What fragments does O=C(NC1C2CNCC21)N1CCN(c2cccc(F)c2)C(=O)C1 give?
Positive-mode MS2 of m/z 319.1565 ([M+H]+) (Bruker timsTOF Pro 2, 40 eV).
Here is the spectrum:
Abundant (over 30%) at m/z 193.079 [C10H10FN2O+].
Less abundant (5 to 30%) at m/z 165.085 [C9H10FN2+]; 150.070; 138.072 [C8H9FN+]; 136.055; 111.055 [C5H7N2O+]; 96.045 [C5H6NO+].
Low abundance (up to 5%) at m/z 247.123; 167.100 [C9H12FN2+]; 153.101; 148.054; 125.071 [C6H9N2O+]; 122.042 [C7H5FN+]; 82.065 [C5H8N+].
Ion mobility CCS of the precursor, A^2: 174.6
